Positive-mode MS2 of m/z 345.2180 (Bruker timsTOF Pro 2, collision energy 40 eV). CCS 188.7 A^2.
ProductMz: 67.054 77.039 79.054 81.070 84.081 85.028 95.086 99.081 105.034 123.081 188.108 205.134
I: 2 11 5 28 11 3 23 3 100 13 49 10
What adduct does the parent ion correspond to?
[M+H]+
Determine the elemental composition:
C20H28N2O3
What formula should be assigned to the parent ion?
C20H29N2O3+
Fragment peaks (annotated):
188.108 C12H14NO+; 105.034 C7H5O+; 81.070 C6H9+
Telltale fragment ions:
105.034 = benzoyl, 84.081 = tetrahydropyridinium (piperidine type), 77.039 = phenyl
Structure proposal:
CC1CCC(CCC(=O)NC2CCCN(C(=O)c3ccccc3)C2)O1
